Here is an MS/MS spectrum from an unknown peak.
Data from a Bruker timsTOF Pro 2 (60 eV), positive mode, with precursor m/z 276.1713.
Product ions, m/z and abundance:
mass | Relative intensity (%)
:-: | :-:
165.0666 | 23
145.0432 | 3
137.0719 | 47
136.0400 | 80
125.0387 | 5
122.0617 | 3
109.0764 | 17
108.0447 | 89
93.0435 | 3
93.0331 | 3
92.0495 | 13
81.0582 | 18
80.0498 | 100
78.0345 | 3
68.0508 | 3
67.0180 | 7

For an [M+H]+ ion, the uncharged species has mass 276.1713 - 1.0073 = 275.1640 Da.
9 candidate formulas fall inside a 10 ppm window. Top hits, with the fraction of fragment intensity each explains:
C8H21N9S -0.1 ppm, 87%
C15H21N3O2 +2.3 ppm, 98%
C10H22ClN7 +5.5 ppm, 93%
C8H18FN9O +8.0 ppm, 80%
The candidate C15H21N3O2 wins on explained fragment intensity; error +2.3 ppm, RDBE 7.
Breaking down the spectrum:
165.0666 C8H9N2O2+, loss of C7H13N
137.0719 C7H9N2O+, loss of C8H13NO
136.0400 C7H6NO2+, loss of C8H16N2
108.0447 C6H6NO+, loss of C9H16N2O
80.0498 C5H6N+, loss of C10H16N2O2
Parts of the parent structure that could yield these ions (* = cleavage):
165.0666 *C(=O)c1c(C)c(C)nn(C)c1=O
137.0719 *c1c(C)c(C)nn(C)c1=O
108.0447 *C(=O)N1CCC(*)CC1
80.0498 *C1CCN(*)CC1
Our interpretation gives 4-(4-ethenylpiperidine-1-carbonyl)-2,5,6-trimethyl-2,3-dihydropyridazin-3-one (C15H21N3O2): C=CC1CCN(C(=O)c2c(C)c(C)nn(C)c2=O)CC1
